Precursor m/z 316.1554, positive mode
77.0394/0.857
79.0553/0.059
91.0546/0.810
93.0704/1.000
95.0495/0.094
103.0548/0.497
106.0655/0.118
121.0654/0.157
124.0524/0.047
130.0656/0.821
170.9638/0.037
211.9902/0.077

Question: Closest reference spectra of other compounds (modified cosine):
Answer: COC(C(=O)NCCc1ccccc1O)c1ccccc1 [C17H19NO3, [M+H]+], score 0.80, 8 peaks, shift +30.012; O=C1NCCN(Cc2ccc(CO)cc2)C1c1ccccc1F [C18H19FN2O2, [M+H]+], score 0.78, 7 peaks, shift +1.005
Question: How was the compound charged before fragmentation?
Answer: [M+H]+
Question: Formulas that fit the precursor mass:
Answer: C11H27ClN3O3P (+0.8 ppm), C18H21NO4 (+3.4 ppm), C13H22ClN5O2 (+6.1 ppm); 34 CHNOPSFCl formulas within 10 ppm
Question: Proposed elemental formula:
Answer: C18H21NO4
Question: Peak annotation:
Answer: 130.0656 C9H8N+, 93.0704 C7H9+, 77.0394 C6H5+
Question: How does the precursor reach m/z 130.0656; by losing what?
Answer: C9H14O4
Question: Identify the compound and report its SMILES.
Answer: Cc1ccc(C2COCCN2Cc2ccccc2CC(=O)O)o1
Question: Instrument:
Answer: Bruker timsTOF Pro 2
Question: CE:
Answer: 60 eV
Question: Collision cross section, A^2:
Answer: 167.2
